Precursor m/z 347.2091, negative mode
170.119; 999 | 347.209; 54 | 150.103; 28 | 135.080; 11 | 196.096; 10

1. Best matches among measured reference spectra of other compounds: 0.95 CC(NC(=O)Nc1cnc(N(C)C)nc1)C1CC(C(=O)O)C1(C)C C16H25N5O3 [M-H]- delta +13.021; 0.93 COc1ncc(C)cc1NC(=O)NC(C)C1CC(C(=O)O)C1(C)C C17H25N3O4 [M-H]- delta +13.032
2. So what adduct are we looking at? [M-H]-
3. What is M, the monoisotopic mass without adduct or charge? 348.2161
4. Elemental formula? C18H28N4O3
5. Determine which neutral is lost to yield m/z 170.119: C9H11N3O
6. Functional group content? carboxylic acid, urea, pyridine
7. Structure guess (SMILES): CC(NC(=O)Nc1ccc(C)nc1N(C)C)C1CC(C(=O)O)C1(C)C
8. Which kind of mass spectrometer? Bruker timsTOF Pro 2
9. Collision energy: 20/40/60 eV combined
10. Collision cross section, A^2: 190.7
